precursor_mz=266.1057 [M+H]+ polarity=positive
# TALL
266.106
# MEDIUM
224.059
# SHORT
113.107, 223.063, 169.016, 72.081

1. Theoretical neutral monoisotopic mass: 265.0982
2. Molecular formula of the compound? C13H16ClN3O
3. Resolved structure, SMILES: CC1CCN(c2nc3cc(Cl)ccc3o2)CCN1
4. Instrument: Orbitrap ID-X
5. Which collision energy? NCE 20
